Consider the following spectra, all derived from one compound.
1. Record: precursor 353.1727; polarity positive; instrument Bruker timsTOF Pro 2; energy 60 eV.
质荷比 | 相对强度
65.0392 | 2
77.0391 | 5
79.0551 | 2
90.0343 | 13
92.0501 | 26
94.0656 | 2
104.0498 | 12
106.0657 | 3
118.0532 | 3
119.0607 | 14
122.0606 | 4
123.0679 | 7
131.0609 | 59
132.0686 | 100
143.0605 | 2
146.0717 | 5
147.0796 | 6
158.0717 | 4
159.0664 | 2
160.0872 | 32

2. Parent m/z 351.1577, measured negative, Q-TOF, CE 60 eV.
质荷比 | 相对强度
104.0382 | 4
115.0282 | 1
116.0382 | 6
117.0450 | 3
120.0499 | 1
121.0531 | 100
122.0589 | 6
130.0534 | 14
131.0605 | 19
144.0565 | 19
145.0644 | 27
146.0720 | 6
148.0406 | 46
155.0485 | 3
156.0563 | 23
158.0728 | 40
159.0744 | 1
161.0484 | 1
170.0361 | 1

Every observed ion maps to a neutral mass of 352.1654 from 353.1727 as [M+H]+, 352.1650 from 351.1577 as [M-H]-.
FORMULA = C18H20N6O2
FRAGMENTS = from the [M+H]+ precursor, 132.0686 C8H8N2+; 131.0609 C8H7N2+; 119.0607 C7H7N2+; 92.0501 C6H6N+; 90.0343 C6H4N+
SMILES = c1cc(C)cc(NC(=O)CNc2cccc(-n3nnnc3C)c2)c1OC
